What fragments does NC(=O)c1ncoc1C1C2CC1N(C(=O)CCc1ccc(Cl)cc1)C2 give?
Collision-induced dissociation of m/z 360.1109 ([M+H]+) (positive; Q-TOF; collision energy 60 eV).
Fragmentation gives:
177.067;0.08 (C9H9N2O2+)
139.032;0.23 (C8H8Cl+)
134.024;1.00 (C7H4NO2+)
132.045;0.17 (C8H6NO+)
125.016;0.81 (C7H6Cl+)
120.045;0.06 (C7H6NO+)
110.025;0.37 (C5H4NO2+)
106.030;0.22 (C6H4NO+)
104.050;0.21 (C7H6N+)
103.055;0.35 (C8H7+)
94.065;0.07 (C6H8N+)
92.050;0.44 (C6H6N+)
79.055;0.09 (C6H7+)
78.034;0.09 (C5H4N+)
77.039;0.15 (C6H5+)
68.050;0.13 (C4H6N+)
CCS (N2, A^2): 170.3
